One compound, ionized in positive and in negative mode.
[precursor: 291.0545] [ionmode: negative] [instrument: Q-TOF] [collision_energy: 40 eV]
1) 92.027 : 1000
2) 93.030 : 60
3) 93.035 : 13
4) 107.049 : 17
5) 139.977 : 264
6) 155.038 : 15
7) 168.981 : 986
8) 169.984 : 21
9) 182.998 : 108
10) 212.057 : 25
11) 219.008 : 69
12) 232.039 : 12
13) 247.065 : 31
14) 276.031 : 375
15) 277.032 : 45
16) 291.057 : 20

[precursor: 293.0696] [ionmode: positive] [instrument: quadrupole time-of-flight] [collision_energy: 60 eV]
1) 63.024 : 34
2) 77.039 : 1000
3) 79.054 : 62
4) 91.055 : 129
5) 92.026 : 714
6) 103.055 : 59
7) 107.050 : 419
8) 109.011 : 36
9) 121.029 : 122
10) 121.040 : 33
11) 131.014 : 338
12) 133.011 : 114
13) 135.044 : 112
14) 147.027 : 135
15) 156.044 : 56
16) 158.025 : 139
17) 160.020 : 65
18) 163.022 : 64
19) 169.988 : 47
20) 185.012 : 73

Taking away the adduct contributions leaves 292.0618 from 291.0545 as [M-H]-; 292.0623 from 293.0696 as [M+H]+.
Formula: C14H13ClN2O3
Fragments: from the [M+H]+ precursor, 131.014 C8H3O2+, 121.029 C7H5O2+, 107.050 C7H7O+, 91.055 C7H7+, 77.039 C6H5+
Smiles: COc1cccc(C(=O)Nc2cc(Cl)c(=O)n(C)c2)c1
Name: N-(5-chloro-1-methyl-6-oxo-1,6-dihydropyridin-3-yl)-3-methoxybenzamide
